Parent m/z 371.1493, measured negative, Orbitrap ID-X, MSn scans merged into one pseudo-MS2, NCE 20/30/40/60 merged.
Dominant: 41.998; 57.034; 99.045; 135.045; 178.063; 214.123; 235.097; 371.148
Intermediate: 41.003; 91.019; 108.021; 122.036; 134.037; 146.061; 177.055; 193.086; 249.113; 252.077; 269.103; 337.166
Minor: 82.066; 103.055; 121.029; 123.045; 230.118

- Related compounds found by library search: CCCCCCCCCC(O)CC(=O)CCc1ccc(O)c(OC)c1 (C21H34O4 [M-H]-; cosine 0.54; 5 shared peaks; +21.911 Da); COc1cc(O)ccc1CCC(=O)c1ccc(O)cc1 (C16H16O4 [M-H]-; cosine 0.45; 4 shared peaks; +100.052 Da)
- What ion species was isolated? [M-H]-
- Candidate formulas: C17H28F4S2 (-0.8 ppm), C13H27F2N4O2PS (+1.4 ppm), C21H24O6 (-1.9 ppm), C15H30Cl2N2O4 (-4.5 ppm); 43 CHNOPSFCl formulas within 5 ppm
- Based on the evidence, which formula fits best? C21H24O6
- Assigned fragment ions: 235.097 C13H15O4-; 193.086 C11H13O3-; 178.063 C10H10O3-; 177.055 C10H9O3-; 135.045 C8H7O2-; 99.045 C5H7O2-; 57.034 C3H5O-; 41.003 C2HO-
- Identify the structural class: Phenylpropanoids and polyketides > Diarylheptanoids > Linear diarylheptanoids
- Biosynthesis-based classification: Shikimates and Phenylpropanoids > Diarylheptanoids
- Name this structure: Tetrahydrocurcumin
- Inferred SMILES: COc1cc(CCC(=O)CC(=O)CCc2ccc(O)c(OC)c2)ccc1O
- Which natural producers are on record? Curcuma longa
